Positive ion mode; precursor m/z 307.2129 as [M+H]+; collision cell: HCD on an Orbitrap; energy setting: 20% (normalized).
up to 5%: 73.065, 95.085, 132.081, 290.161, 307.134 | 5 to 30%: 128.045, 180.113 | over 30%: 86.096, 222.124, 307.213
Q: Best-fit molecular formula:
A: C16H26N4O2
Q: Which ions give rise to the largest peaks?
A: 222.124 C11H16N3O2+, 180.113 C9H14N3O+, 128.045 C4H6N3O2+, 95.085 C7H11+, 86.096 C5H12N+
Q: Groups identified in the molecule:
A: amide, tertiary amine, piperidine
Q: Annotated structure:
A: Cc1nc(C(=O)NCC2(N3CCCCC3)CCCCC2)no1
